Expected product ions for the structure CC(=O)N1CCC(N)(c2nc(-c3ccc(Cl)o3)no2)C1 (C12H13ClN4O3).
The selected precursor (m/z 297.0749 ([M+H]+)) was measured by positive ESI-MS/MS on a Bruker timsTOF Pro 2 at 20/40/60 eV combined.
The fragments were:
strong (>30%): 85.077 127.087
medium (5-30%): 115.006 155.082 255.065 297.077
weak (<5%): 140.986 212.023
